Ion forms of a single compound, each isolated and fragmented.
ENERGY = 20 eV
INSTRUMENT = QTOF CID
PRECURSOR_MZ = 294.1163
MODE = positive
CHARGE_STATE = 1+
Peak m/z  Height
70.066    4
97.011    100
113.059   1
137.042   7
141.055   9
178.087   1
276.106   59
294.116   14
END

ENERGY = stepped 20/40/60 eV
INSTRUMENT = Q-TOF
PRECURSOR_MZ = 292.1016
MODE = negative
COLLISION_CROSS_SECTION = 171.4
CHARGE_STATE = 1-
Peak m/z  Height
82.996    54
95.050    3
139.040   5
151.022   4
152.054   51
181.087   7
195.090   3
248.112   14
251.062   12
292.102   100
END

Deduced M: 293.1090 from 294.1163 as [M+H]+; 293.1089 from 292.1016 as [M-H]-.
formula: C15H19NO3S
fragments: from the [M-H]- precursor, 251.062 C12H13NO3S-, 248.112 C14H18NOS-, 181.087 C10H13O3-, 152.054 C8H10NS-, 82.996 C4H3S-
smiles: C=CCN(Cc1cccs1)C(=O)C1CCC(C(=O)O)C1
